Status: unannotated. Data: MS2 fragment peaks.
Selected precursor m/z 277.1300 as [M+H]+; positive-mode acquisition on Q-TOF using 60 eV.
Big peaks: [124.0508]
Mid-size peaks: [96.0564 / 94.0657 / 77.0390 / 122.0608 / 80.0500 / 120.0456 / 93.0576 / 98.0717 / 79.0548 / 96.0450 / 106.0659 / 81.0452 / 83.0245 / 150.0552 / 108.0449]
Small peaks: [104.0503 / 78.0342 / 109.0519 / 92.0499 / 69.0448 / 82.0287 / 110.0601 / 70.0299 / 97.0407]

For [M+H]+ the neutral molecule weighs 277.1300 - 1.0073 = 276.1227.
How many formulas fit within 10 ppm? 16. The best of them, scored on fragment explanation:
C13H16N4O3 +1.7 ppm, 100%
C10H17FN4O4 -2.4 ppm, 98%
C11H21N2O4P -4.2 ppm, 93%
C8H17ClN8O +4.8 ppm, 95%
Result: C13H16N4O3 (+1.7 ppm, RDBE 8). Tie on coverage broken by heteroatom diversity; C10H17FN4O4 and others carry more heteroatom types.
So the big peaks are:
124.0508 C5H6N3O+, loss of C8H11NO2
122.0608 C7H8NO+, loss of C6H9N3O2
96.0564 C4H6N3+, loss of C9H11NO3
94.0657 C6H8N+, loss of C7H9N3O3
80.0500 C5H6N+, loss of C8H11N3O3
Taken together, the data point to Cn1nccc1NC(=O)c1coc(C2CCOCC2)n1 (C13H16N4O3).
